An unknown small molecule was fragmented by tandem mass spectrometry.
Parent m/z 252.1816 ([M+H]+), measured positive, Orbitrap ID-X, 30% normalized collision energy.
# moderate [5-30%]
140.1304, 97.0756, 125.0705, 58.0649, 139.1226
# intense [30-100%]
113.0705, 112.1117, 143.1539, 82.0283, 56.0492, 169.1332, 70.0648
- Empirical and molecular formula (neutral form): C12H21N5O
- Structural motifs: amide; tertiary amine; piperazine
- Annotation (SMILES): CC(C)C1CN(C)CCN1C(=O)c1cnnn1C
